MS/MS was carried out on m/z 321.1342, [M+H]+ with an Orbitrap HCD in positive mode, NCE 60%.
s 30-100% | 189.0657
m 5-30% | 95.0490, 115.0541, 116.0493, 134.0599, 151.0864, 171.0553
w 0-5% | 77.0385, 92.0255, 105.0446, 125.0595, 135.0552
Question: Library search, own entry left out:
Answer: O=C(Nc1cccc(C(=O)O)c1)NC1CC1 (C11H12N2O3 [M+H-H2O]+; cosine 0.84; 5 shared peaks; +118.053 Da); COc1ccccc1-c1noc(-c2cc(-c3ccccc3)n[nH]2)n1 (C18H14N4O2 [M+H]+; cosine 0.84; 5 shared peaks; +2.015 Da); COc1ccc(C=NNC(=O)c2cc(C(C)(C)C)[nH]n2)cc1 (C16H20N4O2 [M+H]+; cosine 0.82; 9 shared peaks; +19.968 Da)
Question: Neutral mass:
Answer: 320.1273
Question: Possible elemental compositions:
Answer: C10H17F5N4O2 (-0.8 ppm), C18H16N4O2 (-1.3 ppm), C13H17ClN8 (+1.4 ppm), C17H20O6 (+2.9 ppm), C11H16N10S (-3.4 ppm); 26 CHNOPSFCl formulas within 5 ppm
Question: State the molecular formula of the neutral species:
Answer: C18H16N4O2
Question: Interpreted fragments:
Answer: 171.0553 C10H7N2O+; 151.0864 C8H11N2O+; 134.0599 C8H8NO+; 116.0493 C8H6N+; 95.0490 C6H7O+
Question: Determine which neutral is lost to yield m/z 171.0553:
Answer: C8H10N2O
Question: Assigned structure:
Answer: c1cc(C=NNC(=O)c2cc(-c3ccccc3)n[nH]2)ccc1OC
